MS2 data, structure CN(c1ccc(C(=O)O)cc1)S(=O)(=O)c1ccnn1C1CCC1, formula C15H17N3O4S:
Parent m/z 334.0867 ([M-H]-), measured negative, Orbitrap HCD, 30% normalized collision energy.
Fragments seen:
# HIGH (above 30% of base peak)
185.0394
# MID (5-30%)
67.0301 [C3H3N2-] / 121.0773 [C7H9N2-] / 169.0445 [C7H9N2OS-] / 290.0980 [C14H16N3O2S-]
# LOW (below 5%)
149.0485 [C8H7NO2-] / 226.1357 / 334.0883 [C15H16N3O4S-]
